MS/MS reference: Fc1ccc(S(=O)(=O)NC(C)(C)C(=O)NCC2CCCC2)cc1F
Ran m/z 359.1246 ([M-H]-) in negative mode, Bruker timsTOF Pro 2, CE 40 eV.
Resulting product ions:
TALL (above 30% of base peak): 191.994
MEDIUM (5-30%): 176.983, 359.127, 128.032, 113.021
SHORT (below 5%): 127.036, 232.026
